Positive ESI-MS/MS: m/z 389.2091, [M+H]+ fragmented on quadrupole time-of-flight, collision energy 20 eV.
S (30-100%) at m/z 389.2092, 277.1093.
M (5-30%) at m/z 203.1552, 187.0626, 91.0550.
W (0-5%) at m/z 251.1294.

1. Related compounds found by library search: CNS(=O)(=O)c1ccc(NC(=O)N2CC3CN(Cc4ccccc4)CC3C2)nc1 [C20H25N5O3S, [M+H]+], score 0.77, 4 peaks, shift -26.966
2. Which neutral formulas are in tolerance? C16H29ClF4N4 (+0.4 ppm), C22H24N6O (+1.7 ppm), C13H31Cl2FN8 (-3.7 ppm); 75 CHNOPSFCl formulas within 10 ppm
3. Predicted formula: C22H24N6O
4. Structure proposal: O=C(Nc1ccc(-n2cccn2)nc1)N1CC2CN(Cc3ccccc3)CC2C1
